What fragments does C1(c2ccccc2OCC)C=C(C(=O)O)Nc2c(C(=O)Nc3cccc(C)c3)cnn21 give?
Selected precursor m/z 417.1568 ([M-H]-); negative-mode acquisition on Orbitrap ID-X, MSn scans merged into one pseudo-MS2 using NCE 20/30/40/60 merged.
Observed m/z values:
  67.0299,100
  200.0825,78
  106.0663,54
  251.0936,29
  373.1663,15
  118.0410,9
  417.1560,9
  214.0857,6
